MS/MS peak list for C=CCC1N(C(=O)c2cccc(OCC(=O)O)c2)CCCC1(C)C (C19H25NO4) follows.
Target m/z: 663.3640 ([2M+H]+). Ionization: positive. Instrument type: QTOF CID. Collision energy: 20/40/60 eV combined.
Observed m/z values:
> 30 %	332.187 [C19H26NO4+]
5–30 %	179.034 [C9H7O4+], 290.139 [C16H20NO4+]
≤ 5 %	112.112 [C7H14N+]
